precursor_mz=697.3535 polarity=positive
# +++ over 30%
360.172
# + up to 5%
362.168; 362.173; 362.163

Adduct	[2M+Na]+
Formula	C17H27N3O2S
Precursor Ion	C34H54N6NaO4S2+
Instrument	Bruker timsTOF Pro 2
Collision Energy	40 eV
Ccs	265.0
